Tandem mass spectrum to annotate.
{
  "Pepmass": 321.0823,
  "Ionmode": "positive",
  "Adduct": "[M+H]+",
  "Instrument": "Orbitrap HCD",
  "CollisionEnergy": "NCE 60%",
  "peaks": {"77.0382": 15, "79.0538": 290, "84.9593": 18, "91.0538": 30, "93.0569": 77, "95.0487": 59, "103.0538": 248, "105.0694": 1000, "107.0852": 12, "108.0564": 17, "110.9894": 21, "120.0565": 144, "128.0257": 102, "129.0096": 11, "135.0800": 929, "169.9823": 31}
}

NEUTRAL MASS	320.0750
PRECURSOR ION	C16H18ClN2OS+
FRAGMENTS	135.0800 C9H11O+, 105.0694 C8H9+, 79.0538 C6H7+
DIAGNOSTIC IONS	91.0538 = benzyl/tropylium
FORMULA	C16H17ClN2OS
RDBE	9
GROUPS	methoxy; aniline nitrogen; benzene ring; aryl chloride
SMILES	COc1ccc(CCNC(=S)Nc2cccc(Cl)c2)cc1
